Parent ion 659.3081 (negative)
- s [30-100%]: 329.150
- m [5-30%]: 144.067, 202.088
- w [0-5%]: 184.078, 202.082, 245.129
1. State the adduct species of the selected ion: [2M-H]-
2. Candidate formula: C18H22N2O4
3. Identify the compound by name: 2-{4-[2-(1-ethyl-1H-indol-3-yl)acetyl]morpholin-2-yl}acetic acid
4. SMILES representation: CCn1cc(CC(=O)N2CCOC(CC(=O)O)C2)c2ccccc21
5. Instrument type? Bruker timsTOF Pro 2
6. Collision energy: 40 eV
7. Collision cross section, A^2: 253.2
